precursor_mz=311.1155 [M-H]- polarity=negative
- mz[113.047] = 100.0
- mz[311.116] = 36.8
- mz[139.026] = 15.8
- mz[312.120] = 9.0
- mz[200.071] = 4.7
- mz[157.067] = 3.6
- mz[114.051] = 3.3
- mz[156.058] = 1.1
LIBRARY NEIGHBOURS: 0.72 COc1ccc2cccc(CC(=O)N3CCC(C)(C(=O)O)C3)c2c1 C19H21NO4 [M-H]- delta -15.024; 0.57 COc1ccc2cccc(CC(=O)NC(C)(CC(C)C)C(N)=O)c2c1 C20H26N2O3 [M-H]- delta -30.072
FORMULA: C16H16N4O3
GROUPS: amide; methoxy; benzene ring
NAME: 2-(7-methoxynaphthalen-1-yl)-N-[(5-oxo-4,5-dihydro-1H-1,2,4-triazol-3-yl)methyl]acetamide
SMILES: COc1ccc2cccc(CC(=O)NCc3n[nH]c(=O)[nH]3)c2c1
INSTRUMENT: Bruker timsTOF Pro 2
COLLISION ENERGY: 20 eV
CCS: 173.0
